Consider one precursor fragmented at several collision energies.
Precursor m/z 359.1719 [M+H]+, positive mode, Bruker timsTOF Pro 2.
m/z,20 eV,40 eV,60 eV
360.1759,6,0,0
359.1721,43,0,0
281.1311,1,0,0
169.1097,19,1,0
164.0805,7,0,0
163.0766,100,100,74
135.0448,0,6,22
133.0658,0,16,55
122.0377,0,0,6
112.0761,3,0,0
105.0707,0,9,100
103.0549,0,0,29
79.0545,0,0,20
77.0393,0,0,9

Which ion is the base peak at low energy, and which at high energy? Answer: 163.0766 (C10H11O2+) and 105.0707 (C8H9+), respectively.
- Propose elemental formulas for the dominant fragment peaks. 169.1097 C7H13N4O+; 163.0766 C10H11O2+; 133.0658 C9H9O+; 105.0707 C8H9+; 103.0549 C8H7+; 79.0545 C6H7+
- Best-fit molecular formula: C18H22N4O4
- SMILES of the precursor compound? COC1CN(C(=O)C(C)(C)c2ccc3c(c2)OCO3)CC1c1c[nH]nn1
- So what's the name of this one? 2-(1,3-dioxaindan-5-yl)-1-[(3S,4S)-3-methoxy-4-(1H-1,2,3-triazol-4-yl)pyrrolidin-1-yl]-2-methylpropan-1-one
